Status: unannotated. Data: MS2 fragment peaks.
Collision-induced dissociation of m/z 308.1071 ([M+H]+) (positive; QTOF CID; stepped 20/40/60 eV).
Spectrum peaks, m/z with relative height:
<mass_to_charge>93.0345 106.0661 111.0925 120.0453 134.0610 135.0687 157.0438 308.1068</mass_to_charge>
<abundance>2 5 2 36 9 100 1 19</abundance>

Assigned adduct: [M+H]+. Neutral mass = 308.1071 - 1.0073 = 307.0998 Da.
45 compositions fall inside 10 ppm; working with C14H17N3O3S (+2.5 ppm; RDBE 8).
Product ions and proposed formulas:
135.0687 C8H9NO+, loss of C6H9N2O2S
134.0610 C8H8NO+, loss of C6H10N2O2S
120.0453 C7H6NO+, loss of C7H12N2O2S
106.0661 C7H8N+, loss of C7H10N2O3S
Annotation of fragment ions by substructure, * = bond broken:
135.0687 *N1CCOc2ccccc21
134.0610 *N1CCOc2ccccc21
What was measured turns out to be CC(C)n1cnc(S(=O)(=O)N2CCOc3ccccc32)c1, i.e. C14H17N3O3S.
